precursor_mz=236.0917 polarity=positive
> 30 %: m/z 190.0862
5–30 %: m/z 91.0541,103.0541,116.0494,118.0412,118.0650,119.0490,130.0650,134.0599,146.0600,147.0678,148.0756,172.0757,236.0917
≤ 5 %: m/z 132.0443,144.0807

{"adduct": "[M+H]+", "neutral_mass": "235.0845", "formula": "C12H13NO4", "neutral_losses": "CH2O2 (formic acid (or H2O + CO)) to 190.0862", "smiles": "CC(O)(CN1Cc2ccccc2C1=O)C(=O)O", "instrument": "Orbitrap ID-X, MSn scans merged into one pseudo-MS2", "collision_energy": "merged NCE 20/30/40/60"}
